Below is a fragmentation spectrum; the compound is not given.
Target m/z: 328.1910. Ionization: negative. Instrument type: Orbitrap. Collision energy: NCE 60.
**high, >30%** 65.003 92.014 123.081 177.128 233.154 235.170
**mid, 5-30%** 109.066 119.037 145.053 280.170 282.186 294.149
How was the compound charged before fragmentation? [M-H]-. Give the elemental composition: C20H27NO3. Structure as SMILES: C1(O)CCC2C3CCC45OC4C(O)=C(C#N)CC5(C)C3CCC12C. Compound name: Trilostane.
